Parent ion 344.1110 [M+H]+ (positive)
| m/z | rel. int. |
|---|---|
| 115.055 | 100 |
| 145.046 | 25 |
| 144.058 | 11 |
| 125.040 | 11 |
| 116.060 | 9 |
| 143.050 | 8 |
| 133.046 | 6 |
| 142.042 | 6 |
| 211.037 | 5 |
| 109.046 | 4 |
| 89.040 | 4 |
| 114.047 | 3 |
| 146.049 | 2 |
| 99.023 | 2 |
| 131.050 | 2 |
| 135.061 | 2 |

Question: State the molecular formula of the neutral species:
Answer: C16H16F3NO4
Question: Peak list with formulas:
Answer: 145.046 C7H7F2O+, 143.050 C10H7O+, 125.040 C7H6FO+
Question: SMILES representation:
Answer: O=C(NC1(C(=O)O)CCC1)C1CC1c1ccccc1OC(F)(F)F
Question: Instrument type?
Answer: Bruker timsTOF Pro 2
Question: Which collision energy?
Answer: 60 eV
Question: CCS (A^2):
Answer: 169.2
